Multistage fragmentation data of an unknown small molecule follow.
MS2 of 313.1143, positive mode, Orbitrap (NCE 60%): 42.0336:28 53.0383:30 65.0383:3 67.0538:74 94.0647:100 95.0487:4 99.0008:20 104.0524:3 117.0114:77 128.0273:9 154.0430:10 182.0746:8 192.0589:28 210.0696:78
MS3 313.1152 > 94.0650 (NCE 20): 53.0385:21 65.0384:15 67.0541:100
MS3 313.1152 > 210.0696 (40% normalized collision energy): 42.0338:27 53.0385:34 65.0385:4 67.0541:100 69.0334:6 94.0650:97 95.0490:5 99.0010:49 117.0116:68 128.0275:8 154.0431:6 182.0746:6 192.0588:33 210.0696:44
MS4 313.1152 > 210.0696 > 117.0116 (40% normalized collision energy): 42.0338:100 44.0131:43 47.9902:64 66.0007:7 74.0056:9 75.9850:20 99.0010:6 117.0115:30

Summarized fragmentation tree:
C13H21N4OS2+ -(C7H13N3OS2)-> C6H8N+
C13H21N4OS2+ -(C4H9NS)-> C9H12N3OS+
Ion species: [M+H]+
Identify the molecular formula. C13H20N4OS2
Structure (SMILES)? c1(N2CCCC(C(=O)N3CCSCC3)C2)nnc(C)s1
